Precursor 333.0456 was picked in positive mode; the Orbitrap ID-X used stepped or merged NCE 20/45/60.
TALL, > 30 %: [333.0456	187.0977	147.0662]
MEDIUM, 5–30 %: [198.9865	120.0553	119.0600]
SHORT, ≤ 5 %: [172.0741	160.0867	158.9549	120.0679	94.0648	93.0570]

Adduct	[M+H]+
Formula	C13H13BrN6
Smiles	c1c(Br)cnn1CC1CN(c2nccn3nccc23)C1
